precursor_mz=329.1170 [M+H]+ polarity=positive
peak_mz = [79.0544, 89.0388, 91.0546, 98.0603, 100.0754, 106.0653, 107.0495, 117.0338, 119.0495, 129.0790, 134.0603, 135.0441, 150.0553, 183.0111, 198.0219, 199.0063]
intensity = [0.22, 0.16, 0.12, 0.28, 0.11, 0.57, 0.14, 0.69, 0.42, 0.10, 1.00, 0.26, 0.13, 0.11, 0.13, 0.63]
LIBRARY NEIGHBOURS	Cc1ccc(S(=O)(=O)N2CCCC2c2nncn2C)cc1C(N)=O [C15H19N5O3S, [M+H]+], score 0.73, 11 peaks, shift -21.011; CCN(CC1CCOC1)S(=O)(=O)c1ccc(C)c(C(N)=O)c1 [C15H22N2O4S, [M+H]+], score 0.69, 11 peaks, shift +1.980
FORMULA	C14H20N2O5S
SMILES	COCC1CN(S(=O)(=O)c2ccc(C)c(C(N)=O)c2)CCO1
INSTRUMENT	Bruker timsTOF Pro 2
COLLISION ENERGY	40 eV
CCS	169.0
